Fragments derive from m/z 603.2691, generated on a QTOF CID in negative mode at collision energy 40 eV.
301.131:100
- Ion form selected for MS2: [2M-H]-
- Top-ranked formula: C15H18N4O3
- Write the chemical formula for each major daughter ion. 301.131 C15H17N4O3-
